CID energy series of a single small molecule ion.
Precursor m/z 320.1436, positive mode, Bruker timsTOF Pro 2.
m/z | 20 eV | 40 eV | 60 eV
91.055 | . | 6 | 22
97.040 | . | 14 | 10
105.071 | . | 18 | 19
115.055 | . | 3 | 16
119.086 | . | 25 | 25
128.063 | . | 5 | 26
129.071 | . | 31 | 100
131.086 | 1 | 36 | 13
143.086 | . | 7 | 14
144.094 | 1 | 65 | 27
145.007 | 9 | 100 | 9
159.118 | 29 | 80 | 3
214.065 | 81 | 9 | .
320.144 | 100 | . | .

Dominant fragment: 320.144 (C16H22N3O2S+) at low energy, 129.071 (C10H9+) at high energy.
Adduct: [M+H]+
Fragments: 159.118 C12H15+, 145.007 C4H5N2O2S+, 144.094 C11H12+, 143.086 C11H11+, 131.086 C10H11+, 129.071 C10H9+, 128.063 C10H8+, 119.086 C9H11+
Formula: C16H21N3O2S
Smiles: Cc1cccc(C2CCCN2S(=O)(=O)c2ccnn2C)c1C
Name: 5-{[2-(2,3-dimethylphenyl)pyrrolidin-1-yl]sulfonyl}-1-methyl-1H-pyrazole
